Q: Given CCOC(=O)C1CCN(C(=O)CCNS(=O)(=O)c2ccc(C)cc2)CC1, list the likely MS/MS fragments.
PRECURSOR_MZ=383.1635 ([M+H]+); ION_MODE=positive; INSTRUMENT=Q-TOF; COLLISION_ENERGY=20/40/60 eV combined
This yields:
84.0809: 20 <C5H10N+> | 91.0544: 74 <C7H7+> | 112.0761: 44 <C6H10NO+> | 139.0218: 25 <C7H7OS+> | 155.0168: 54 <C7H7O2S+> | 158.1182: 75 <C8H16NO2+> | 182.1180: 5 <C10H16NO2+> | 184.0434: 22 <C8H10NO2S+> | 212.1285: 11 <C11H18NO3+> | 309.1272: 8 <C15H21N2O3S+> | 337.1213: 8 <C16H21N2O4S+> | 383.1641: 100 <C18H27N2O5S+>
CCS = 190.5
